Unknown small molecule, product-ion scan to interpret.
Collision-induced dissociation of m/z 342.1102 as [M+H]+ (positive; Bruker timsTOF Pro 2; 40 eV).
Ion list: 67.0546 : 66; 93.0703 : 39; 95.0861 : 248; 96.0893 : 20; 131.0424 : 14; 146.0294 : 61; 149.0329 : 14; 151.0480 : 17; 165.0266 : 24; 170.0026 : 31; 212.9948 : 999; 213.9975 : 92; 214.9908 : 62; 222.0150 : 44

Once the [M+H]+ adduct is accounted for, M = 342.1102 - 1.0073 = 341.1029 Da.
Mass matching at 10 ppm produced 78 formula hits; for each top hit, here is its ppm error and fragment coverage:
C13H22F2NO3PS +0.9 ppm, 89%
C12H18F3N3O3S +2.4 ppm, 90%
C10H15N9O3S +3.1 ppm, 90%
C16H16N5O2P -3.6 ppm, 90%
Both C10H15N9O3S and C12H18F3N3O3S rationalize the MS/MS pattern to the same extent, and the correct formula is C12H18F3N3O3S (+2.4 ppm, RDBE 4).
Can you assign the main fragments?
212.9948 C5H4F3N2O2S+, loss of C7H15NO
95.0861 C7H11+, loss of C5H8F3N3O3S
93.0703 C7H9+, loss of C5H10F3N3O3S
67.0546 C5H7+, loss of C7H12F3N3O3S
Fragmentation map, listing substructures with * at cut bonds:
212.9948 *S(=O)(=O)c1cn(C)nc1C(F)(F)F
67.0546 *CCC(*)(C)C
Formula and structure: C12H18F3N3O3S; Cn1cc(S(=O)(=O)NCC2CCC(C)(C)O2)c(C(F)(F)F)n1
